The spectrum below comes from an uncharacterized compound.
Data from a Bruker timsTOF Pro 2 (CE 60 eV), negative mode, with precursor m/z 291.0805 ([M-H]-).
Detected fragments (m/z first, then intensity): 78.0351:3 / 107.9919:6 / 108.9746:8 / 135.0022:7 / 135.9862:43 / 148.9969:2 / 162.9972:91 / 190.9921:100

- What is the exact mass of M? 292.0882
- Annotated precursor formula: C14H15N2O3S-
- Which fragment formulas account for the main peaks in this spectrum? 190.9921 C8H3N2O2S-, 162.9972 C7H3N2OS-, 135.0022 C6H3N2S-
- What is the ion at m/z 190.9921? C8H3N2O2S-
- Neutral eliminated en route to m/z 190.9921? C6H12O
- Formula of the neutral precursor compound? C14H16N2O3S
- From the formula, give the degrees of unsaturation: 8
- Which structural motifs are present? amide; methoxy; benzene ring; thiazole
- What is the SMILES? COc1cccc2sc(NC(=O)C3CCCCO3)nc12
